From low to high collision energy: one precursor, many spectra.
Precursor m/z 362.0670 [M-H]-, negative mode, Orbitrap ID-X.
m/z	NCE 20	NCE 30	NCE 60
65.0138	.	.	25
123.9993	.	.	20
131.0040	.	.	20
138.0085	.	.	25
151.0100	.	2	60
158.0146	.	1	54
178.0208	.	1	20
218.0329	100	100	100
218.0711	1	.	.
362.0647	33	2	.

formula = C16H9F4N5O
smiles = N#Cc1ccc(NC(=O)c2cc3nc(C(F)F)cc(C(F)F)n3n2)cc1
